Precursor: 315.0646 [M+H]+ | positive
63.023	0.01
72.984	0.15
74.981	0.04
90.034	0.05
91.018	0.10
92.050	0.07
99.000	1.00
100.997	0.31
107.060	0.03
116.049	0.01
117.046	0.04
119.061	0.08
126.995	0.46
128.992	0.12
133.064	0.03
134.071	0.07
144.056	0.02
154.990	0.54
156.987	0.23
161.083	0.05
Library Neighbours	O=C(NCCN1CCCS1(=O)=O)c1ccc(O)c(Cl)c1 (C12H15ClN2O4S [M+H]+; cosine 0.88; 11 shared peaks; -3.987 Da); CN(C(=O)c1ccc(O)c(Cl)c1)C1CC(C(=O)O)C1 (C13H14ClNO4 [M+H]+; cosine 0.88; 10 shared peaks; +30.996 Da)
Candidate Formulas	C15H11ClN4O2 (+0.9 ppm), C13H16ClN2O3P (-4.4 ppm), C18H15FS2 (-8.3 ppm), C21H8F2O (+9.6 ppm), C12H15ClN4O2S (-9.9 ppm); 84 CHNOPSFCl formulas within 10 ppm
Formula	C15H11ClN4O2
Fragments	154.990 C7H4ClO2+; 126.995 C6H4ClO+; 99.000 C5H4Cl+
Smiles	n1nc[nH]c1-c1cccc(NC(=O)c2ccc(O)c(Cl)c2)c1
Name	3-chloro-4-hydroxy-N-[3-(4H-1,2,4-triazol-3-yl)phenyl]benzamide
Instrument	Bruker timsTOF Pro 2
Collision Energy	60 eV
Ccs	181.5
